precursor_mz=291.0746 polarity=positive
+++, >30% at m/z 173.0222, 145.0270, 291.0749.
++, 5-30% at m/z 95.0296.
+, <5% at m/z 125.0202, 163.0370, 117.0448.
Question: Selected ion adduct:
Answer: [M+H]+
Question: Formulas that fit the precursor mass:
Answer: C10H7FN8O2 (-1.0 ppm), C15H9F3N2O (+2.2 ppm), C10H20Cl2O5 (-5.0 ppm), C12H16ClFN2OS (+6.0 ppm), C12H18O4S2 (+9.2 ppm); 57 CHNOPSFCl formulas within 10 ppm
Question: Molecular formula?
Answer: C15H9F3N2O
Question: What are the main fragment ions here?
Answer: 173.0222 C8H4F3O+, 145.0270 C7H4F3+, 125.0202 C7H3F2+
Question: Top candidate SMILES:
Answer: N#Cc1cccc(NC(=O)c2ccc(C(F)(F)F)cc2)c1
Question: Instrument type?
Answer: Bruker timsTOF Pro 2
Question: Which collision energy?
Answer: 20/40/60 eV combined
Question: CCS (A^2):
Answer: 169.3
